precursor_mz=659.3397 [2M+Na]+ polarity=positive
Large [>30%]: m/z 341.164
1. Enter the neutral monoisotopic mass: 318.1744
2. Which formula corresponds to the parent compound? C18H23FN2O2
3. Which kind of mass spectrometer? Bruker timsTOF Pro 2
4. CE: 20 eV
5. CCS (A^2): 251.4
